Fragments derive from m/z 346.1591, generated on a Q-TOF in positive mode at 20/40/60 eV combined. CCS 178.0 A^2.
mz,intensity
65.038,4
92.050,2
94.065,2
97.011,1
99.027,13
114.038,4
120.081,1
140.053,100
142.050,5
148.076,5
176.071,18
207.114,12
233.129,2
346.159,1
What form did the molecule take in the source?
[M+H]+
Neutral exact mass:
345.1511
Precursor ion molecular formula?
C18H24N3O2S+
Dominant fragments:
207.114 C11H15N2O2+, 176.071 C10H10NO2+, 148.076 C9H10NO+, 140.053 C7H10NS+, 114.038 C5H8NS+
Fragment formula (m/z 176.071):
C10H10NO2+
What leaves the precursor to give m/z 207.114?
C7H9NS
Determine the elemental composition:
C18H23N3O2S
Double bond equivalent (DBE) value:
9
Contained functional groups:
amide; benzene ring; thiazole
Putative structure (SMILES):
CCC(=O)Nc1cccc(C(=O)N(C)C(C)c2sc(C)nc2C)c1
